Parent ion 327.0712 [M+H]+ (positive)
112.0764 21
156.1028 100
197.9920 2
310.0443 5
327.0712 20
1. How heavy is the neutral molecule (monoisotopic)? 326.0630
2. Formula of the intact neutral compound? C14H19BrN2O2
3. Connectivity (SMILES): O=C(NCCNc1cccc(Br)c1)C1CCOC1C
4. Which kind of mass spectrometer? Bruker timsTOF Pro 2
5. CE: 20 eV
6. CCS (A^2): 169.0
